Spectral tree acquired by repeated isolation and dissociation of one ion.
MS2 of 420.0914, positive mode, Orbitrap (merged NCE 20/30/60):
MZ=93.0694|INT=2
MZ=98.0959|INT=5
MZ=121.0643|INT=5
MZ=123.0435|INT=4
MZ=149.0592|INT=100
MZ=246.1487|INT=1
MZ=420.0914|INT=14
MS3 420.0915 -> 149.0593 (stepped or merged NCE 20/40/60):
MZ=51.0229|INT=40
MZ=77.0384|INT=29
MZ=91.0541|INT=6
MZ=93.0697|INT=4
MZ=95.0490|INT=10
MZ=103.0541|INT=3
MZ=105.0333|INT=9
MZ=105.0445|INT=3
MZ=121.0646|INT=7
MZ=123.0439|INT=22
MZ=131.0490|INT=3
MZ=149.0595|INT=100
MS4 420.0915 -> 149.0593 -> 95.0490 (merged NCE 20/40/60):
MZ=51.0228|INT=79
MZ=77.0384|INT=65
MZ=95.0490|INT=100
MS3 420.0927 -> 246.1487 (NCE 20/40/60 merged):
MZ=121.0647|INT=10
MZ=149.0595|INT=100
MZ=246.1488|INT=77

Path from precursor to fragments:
C19H23BrN3O3+ -(C10H14BrN3O)-> C9H9O2+ -(C3H2O)-> C6H7O+
C19H23BrN3O3+ -(C4H3BrN2O)-> C15H20NO2+
Adduct: [M+H]+
Formula: C19H22BrN3O3
Smiles: Brc1cnc(OCC2CCCN(Cc3ccc4c(c3)OCCO4)C2)nc1
